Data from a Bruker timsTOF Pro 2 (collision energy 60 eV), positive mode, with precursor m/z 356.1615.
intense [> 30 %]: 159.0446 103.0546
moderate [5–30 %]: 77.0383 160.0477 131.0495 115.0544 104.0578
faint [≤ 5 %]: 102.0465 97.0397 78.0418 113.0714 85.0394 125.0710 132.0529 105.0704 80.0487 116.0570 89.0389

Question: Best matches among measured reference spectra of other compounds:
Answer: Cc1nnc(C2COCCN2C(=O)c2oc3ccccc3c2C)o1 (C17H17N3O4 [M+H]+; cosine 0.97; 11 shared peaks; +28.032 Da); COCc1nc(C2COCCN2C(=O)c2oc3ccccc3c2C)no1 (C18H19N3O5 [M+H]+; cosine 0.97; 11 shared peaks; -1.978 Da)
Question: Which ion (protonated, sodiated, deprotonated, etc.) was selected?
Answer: [M+H]+
Question: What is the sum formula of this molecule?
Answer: C19H21N3O4
Question: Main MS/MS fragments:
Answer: 159.0446 C10H7O2+, 131.0495 C9H7O+, 115.0544 C9H7+, 103.0546 C8H7+, 102.0465 C8H6+, 77.0383 C6H5+
Question: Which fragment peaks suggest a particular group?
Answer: 77.0383 = phenyl
Question: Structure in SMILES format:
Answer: CCn1cc(OC2COCC2NC(=O)c2oc3ccccc3c2C)cn1
